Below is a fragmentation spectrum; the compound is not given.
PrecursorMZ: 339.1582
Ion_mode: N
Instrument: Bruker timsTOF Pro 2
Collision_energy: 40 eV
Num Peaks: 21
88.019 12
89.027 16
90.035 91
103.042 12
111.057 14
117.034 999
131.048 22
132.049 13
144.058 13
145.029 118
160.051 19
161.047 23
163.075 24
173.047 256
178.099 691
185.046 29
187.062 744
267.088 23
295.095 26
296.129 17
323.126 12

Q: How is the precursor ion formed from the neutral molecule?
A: [M-H]-
Q: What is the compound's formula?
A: C17H20N6O2
Q: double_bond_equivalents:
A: 11
Q: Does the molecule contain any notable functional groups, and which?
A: amide; methoxy; benzene ring; pyrrolidine; pyrazole
Q: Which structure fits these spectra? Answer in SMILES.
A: COc1c(C2CCCN2C(=O)c2ccc3[nH]nnc3c2)c(C)nn1C
Q: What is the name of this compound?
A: 5-[2-(5-methoxy-1,3-dimethyl-1H-pyrazol-4-yl)pyrrolidine-1-carbonyl]-1H-1,2,3-benzotriazole
